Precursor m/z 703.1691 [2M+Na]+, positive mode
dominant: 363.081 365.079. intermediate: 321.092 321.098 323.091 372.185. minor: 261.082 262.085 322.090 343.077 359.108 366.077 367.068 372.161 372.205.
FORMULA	C15H15ClF2N4O
INSTRUMENT	Bruker timsTOF Pro 2
COLLISION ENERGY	stepped 20/40/60 eV
CCS	246.8
